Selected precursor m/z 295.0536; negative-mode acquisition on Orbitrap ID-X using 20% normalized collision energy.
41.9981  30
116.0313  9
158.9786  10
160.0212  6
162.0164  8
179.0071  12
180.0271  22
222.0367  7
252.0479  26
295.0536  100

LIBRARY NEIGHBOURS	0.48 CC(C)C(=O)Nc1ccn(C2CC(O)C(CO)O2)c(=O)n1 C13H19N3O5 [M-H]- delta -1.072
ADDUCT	[M-H]-
NEUTRAL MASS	296.0620
CANDIDATE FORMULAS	C13H10F2N2O4 (0.0 ppm), C10H11F3N2O5 (-3.8 ppm), C9H17F4O2PS (-4.8 ppm); 30 CHNOPSFCl formulas within 5 ppm
FORMULA	C10H11F3N2O5
CLASS	Pyrimidine 2-deoxyribonucleosides
GROUPS	alcohol, pyrimidine, trifluoromethyl
SMILES	c1(C(F)(F)F)cn(C2CC(O)C(CO)O2)c(=O)[nH]c1=O
NAME	Trifluridine
